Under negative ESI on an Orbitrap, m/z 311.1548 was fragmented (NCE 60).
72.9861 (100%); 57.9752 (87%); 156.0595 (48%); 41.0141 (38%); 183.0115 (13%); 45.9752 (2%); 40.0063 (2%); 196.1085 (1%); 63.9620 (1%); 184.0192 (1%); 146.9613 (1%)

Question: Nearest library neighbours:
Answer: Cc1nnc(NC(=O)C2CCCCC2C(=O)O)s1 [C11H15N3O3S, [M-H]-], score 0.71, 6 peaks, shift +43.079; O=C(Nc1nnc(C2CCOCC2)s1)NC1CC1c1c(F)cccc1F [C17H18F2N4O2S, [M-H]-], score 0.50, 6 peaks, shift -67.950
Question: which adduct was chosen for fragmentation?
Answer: [M-H]-
Question: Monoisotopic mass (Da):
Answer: 312.1620
Question: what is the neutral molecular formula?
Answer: C14H24N4O2S
Question: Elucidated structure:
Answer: n1nc(C(C)(C)C)sc1NC(=O)NC1CCOC(C)(C)C1
